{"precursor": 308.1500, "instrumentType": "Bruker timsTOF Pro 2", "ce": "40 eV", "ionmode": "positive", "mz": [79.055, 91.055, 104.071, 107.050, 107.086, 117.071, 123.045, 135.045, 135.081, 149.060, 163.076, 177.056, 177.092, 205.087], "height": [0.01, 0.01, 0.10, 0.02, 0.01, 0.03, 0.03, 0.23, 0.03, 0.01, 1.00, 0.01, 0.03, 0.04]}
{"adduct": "[M+H]+", "fragments": "163.076 C10H11O2+; 135.045 C8H7O2+; 104.071 C4H10NO2+", "diagnostic_ions": "107.050 = hydroxybenzyl", "formula": "C16H21NO5", "rdbe": "7", "smiles": "CN(CCC(=O)O)C(=O)CCc1ccc2c(c1)OCCCO2"}
